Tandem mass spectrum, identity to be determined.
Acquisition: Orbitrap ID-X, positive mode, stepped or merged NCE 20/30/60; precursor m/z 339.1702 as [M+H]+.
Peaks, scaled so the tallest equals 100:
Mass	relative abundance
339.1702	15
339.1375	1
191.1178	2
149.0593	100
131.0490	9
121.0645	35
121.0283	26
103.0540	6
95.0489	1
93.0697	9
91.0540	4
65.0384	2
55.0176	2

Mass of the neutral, [M+H]+ basis: 339.1702 - 1.0073 = 338.1629 Da
Filtering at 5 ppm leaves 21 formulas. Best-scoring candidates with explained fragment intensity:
C20H22N2O3 -0.4 ppm, 100%
C15H23ClN6O +2.2 ppm, 100%
C14H23N6O2P +2.7 ppm, 100%
Rather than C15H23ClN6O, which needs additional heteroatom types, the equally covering C20H22N2O3 is selected (-0.4 ppm, RDBE 11).
Subformula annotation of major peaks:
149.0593 C9H9O2+, loss of C11H14N2O
131.0490 C9H7O+, loss of C11H16N2O2
121.0645 C8H9O+, loss of C12H14N2O2
121.0283 C7H5O2+, loss of C13H18N2O
103.0540 C8H7+, loss of C12H16N2O3
93.0697 C7H9+, loss of C13H14N2O3
91.0540 C7H7+, loss of C13H16N2O3
Fragment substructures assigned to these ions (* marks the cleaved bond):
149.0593 *C(=O)c1ccccc1OCC
121.0645 *c1ccccc1OCC
121.0283 *Oc1ccccc1C(*)=O
93.0697 *c1ccc(C)c(*)c1
The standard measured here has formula C20H22N2O3 and structure CCOc1ccccc1C(=O)Nc1ccc(C)c(N2CCCC2=O)c1.
